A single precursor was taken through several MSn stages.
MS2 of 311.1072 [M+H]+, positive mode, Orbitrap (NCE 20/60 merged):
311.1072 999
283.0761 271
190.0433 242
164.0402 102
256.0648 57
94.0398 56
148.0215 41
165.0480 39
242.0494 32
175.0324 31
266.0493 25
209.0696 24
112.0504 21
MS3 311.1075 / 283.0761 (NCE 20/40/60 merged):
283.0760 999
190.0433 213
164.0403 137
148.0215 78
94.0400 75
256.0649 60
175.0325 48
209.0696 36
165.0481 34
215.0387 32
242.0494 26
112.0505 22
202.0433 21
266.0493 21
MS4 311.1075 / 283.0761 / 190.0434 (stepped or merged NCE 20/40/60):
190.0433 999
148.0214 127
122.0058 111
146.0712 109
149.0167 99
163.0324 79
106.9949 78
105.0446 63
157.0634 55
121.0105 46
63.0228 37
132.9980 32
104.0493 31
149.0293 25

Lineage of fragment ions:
C15H15N6S+, minus C2H4 gives C13H11N6S+
Write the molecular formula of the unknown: C15H14N6S. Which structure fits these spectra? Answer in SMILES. n1c(C)sc2ccc(Nc3ncnc4c3ncn4CC)cc12.
